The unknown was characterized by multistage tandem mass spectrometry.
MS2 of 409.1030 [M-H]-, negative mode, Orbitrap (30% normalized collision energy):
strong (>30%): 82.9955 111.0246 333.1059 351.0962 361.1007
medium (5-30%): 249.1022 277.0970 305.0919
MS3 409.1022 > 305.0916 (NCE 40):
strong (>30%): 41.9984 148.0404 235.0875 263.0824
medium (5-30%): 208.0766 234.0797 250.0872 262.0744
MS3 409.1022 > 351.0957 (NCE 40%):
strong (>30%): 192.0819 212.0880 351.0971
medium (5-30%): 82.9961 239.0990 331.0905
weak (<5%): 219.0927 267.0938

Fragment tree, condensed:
C22H18FN2O3S- -(C4H5FS)-> C18H13N2O3-
C22H18FN2O3S- -(C2H2O2)-> C20H16FN2OS-
Q: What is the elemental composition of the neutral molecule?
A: C22H19FN2O3S
Q: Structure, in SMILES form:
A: O=C(COc1ccccc1F)Nc1ccc2c(c1)CN(C(=O)c1cccs1)CC2
